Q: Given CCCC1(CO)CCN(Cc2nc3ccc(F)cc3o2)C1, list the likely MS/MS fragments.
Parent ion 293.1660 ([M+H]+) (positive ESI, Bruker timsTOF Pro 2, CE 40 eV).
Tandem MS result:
86.061 28
95.086 115
96.081 23
111.081 36
112.113 57
126.129 55
138.128 49
156.139 999
CCS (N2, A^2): 170.4
